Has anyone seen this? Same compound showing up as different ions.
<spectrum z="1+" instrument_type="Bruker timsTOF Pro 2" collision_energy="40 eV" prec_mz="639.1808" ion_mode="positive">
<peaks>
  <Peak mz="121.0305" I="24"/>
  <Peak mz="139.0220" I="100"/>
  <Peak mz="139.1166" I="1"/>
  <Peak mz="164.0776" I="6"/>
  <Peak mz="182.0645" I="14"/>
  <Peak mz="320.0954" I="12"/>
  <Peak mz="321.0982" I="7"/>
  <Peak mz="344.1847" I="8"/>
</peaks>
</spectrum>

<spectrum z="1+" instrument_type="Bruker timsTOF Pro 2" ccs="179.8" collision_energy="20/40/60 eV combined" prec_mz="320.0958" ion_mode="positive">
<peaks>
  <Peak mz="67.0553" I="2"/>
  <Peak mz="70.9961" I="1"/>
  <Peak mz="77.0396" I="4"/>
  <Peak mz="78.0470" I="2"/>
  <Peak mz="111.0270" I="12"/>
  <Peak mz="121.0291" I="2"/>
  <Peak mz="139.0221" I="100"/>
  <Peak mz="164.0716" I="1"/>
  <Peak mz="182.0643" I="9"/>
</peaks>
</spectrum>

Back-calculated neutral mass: 319.0868 from 639.1808 as [2M+H]+, 319.0885 from 320.0958 as [M+H]+.
FORMULA: C16H17NO4S
FRAGMENTS: from the [M+H]+ precursor, 182.0643 C9H12NOS+, 139.0221 C7H7OS+, 111.0270 C6H7S+, 77.0396 C6H5+
SMILES: Cc1cc(C(=O)NCCOc2ccc(C(=O)O)cc2)c(C)s1
NAME: 4-{2-[(2,5-dimethylthiophen-3-yl)formamido]ethoxy}benzoic acid
